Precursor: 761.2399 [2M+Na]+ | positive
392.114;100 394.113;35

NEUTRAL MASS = 369.1244
FORMULA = C20H20ClN3O2
INSTRUMENT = Bruker timsTOF Pro 2
COLLISION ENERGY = 20/40/60 eV combined
CCS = 272.3
